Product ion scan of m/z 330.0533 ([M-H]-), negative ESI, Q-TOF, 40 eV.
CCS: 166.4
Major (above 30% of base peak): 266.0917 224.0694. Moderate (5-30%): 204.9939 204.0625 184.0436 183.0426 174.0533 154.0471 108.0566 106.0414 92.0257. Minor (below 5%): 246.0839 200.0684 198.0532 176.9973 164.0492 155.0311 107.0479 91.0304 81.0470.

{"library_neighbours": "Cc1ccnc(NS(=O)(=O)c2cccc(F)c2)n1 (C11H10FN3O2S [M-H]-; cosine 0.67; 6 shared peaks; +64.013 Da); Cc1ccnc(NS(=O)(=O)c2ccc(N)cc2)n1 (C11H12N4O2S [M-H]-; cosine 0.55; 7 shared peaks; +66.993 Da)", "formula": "C13H12F3N3O2S", "precursor_ion": "C13H11F3N3O2S-", "smiles": "Cc1ccnc(NS(=O)(=O)c2ccc(C(F)(F)F)cc2C)n1"}
